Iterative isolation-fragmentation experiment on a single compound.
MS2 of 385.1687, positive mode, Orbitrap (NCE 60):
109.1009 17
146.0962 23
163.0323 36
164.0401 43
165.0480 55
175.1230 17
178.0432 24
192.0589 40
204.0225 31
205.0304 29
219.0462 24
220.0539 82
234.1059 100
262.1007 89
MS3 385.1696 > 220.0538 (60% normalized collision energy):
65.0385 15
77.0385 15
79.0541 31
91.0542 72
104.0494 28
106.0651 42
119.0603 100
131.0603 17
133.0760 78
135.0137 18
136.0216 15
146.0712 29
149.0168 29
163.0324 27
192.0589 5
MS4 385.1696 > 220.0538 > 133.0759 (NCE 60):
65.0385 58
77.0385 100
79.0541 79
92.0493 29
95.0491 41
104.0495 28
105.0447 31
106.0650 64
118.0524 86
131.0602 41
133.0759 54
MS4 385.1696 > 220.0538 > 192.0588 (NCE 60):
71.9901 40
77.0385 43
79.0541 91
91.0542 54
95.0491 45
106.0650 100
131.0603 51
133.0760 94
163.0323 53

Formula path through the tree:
C20H25N4O2S+ -(C10H15NO)-> C10H10N3OS+ -(CO)-> C9H10N3S+
{"adduct": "[M+H]+", "formula": "C20H24N4O2S", "smiles": "COc1ccccc1NC(=O)CSc1nnc2c(n1)C1(C)CCC2C1(C)C"}
